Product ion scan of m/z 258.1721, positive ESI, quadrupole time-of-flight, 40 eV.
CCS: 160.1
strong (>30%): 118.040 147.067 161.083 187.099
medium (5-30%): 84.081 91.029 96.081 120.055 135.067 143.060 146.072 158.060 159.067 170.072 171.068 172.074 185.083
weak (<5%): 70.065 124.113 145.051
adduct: [M+H]+
formula: C14H19N5
precursor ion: C14H20N5+
smiles: N#Cc1ccc(N2CCC(N3CCCC3)C2)nc1N
